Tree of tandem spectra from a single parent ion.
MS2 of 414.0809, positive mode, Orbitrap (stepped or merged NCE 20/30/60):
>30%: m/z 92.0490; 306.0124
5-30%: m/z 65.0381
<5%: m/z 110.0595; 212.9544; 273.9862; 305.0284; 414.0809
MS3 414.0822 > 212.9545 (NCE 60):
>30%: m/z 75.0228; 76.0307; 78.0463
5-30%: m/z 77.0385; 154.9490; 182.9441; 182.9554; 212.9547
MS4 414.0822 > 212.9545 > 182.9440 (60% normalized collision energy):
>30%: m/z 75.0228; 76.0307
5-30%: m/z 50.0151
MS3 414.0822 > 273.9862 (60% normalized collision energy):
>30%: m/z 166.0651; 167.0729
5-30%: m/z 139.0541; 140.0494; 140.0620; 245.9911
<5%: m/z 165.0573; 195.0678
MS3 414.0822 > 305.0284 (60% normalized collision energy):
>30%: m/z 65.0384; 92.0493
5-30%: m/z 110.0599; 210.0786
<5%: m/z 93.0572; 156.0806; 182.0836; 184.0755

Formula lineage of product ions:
C20H21BrN3O2+ -(C12H15N3)-> C8H6BrO2+ -(CH2O)-> C7H4BrO+
C20H21BrN3O2+ -(C7H12N2O)-> C13H9BrNO+
C20H21BrN3O2+ -(C6H7NO)-> C14H14BrN2O+
adduct	[M+H]+
formula	C20H20BrN3O2
smiles	COc1cc(CNCc2ccccn2)cc(Br)c1OCc1cccnc1
